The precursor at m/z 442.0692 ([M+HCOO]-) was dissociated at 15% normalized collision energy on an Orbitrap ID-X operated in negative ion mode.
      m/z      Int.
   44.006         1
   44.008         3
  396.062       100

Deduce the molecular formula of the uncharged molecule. C17H14F3N3O3S. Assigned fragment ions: 396.062 C17H13F3N3O3S-. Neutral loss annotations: CH2O2 (formic acid from the adduct) to 396.062. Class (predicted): Pyrazoles. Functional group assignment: methoxy; sulfonamide; benzene ring; pyrazole; aryl fluoride. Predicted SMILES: c1cc(-c2cc(C(F)F)nn2-c2ccc(S(N)(=O)=O)cc2)cc(F)c1OC. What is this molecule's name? Deracoxib.
